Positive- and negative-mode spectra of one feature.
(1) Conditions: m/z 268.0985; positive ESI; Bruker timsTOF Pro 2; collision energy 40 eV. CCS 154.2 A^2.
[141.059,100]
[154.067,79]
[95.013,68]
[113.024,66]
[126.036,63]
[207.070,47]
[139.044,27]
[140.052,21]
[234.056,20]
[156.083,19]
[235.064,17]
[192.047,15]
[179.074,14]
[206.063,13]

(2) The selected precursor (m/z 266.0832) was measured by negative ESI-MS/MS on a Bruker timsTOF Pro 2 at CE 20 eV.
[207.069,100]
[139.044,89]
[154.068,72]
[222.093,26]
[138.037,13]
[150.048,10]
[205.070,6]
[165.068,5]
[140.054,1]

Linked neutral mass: 267.0912 from 268.0985 as [M+H]+; 267.0905 from 266.0832 as [M-H]-
What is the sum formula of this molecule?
C13H14FNO4
Major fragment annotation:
from the [M+H]+ precursor, 207.070 C11H10FNO2+; 154.067 C8H9FNO+; 141.059 C7H8FNO+; 140.052 C7H7FNO+; 139.044 C7H6FNO+
Proposed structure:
N(C)(C(=O)C1(C(=O)O)CC1)c1ccc(OC)c(F)c1
